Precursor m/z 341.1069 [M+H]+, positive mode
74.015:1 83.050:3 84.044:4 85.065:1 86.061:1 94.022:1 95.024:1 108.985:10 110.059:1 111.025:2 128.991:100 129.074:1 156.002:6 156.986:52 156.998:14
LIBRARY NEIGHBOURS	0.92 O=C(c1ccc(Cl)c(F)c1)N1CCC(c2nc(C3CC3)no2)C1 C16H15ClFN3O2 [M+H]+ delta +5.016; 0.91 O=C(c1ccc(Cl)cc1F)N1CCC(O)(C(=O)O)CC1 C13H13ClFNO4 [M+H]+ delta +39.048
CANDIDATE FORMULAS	C18H22Cl2O2 (-0.2 ppm), C10H21F4N2O2PS (-0.4 ppm), C11H21ClF4N2OS (-0.9 ppm), C7H20ClF2N6O3P (+1.5 ppm), C16H18ClFN2O3 (+1.8 ppm); 89 CHNOPSFCl formulas within 10 ppm
FORMULA	C16H18ClFN2O3
FRAGMENTS	156.986 C7H3ClFO+, 156.002 C7H4ClFN+, 128.991 C6H3ClF+, 84.044 C4H6NO+
GROUPS	amide; lactam; benzene ring; aryl fluoride; aryl chloride
NAME	3-chloro-5-fluoro-N-[1-(oxan-4-yl)-2-oxopyrrolidin-3-yl]benzamide
SMILES	O=C(NC1CCN(C2CCOCC2)C1=O)c1cc(F)cc(Cl)c1
INSTRUMENT	Bruker timsTOF Pro 2
COLLISION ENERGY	60 eV
CCS	181.9
